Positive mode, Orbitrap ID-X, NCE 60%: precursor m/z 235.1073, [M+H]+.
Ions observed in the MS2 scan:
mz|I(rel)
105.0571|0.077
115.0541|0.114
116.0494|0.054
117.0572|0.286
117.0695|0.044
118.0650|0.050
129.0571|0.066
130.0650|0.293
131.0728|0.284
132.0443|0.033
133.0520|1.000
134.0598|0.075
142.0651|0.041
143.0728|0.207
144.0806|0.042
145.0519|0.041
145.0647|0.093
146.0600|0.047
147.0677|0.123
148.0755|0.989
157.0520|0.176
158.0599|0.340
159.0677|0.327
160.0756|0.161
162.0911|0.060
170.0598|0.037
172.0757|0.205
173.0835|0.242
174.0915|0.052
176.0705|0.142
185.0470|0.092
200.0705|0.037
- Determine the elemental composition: C12H14N2O3
- State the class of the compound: Organoheterocyclic compounds / Indoles and derivatives
- In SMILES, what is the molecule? COc1ccc2[nH]cc(CC(N)C(=O)O)c2c1
- Annotated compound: 5-Methoxy-dl-tryptophan
- Which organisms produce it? Solanum lycopersicum
